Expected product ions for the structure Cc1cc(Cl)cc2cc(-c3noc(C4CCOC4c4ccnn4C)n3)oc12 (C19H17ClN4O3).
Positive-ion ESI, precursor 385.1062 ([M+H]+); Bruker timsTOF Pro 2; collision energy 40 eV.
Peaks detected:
69.034 61
95.037 10
95.061 43
96.045 15
96.068 39
108.045 9
109.040 50
109.077 42
111.056 18
122.084 10
123.056 56
124.064 90
151.087 10
179.038 17
179.083 10
205.017 100
